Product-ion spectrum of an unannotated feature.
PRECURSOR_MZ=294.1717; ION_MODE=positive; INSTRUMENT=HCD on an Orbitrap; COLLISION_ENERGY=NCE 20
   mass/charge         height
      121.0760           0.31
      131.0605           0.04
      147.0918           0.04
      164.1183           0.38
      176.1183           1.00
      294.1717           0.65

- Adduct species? [M+H]+
- Elemental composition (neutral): C17H19N5
- Name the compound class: Organoheterocyclic compounds > Diazinanes > Piperazines
- Compound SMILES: c1ccc(N2CCN(Cc3nc4ccccc4[nH]3)CC2)nc1
